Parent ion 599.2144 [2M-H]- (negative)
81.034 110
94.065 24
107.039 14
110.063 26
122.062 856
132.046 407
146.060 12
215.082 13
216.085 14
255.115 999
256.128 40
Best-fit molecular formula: C16H16N2O4. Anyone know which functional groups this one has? carboxylic acid, amide, benzene ring. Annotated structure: c1ccc(NC(=O)c2oc(C3CC3)nc2C)cc1CC(=O)O. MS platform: Bruker timsTOF Pro 2. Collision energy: 60 eV. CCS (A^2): 234.7.
